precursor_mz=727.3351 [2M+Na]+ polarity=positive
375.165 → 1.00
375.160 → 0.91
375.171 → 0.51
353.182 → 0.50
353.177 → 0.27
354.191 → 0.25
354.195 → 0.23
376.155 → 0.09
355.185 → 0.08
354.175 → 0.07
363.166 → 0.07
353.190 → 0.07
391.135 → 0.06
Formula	C16H24N4O5
Instrument	Bruker timsTOF Pro 2
Collision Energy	20 eV
Ccs	259.4
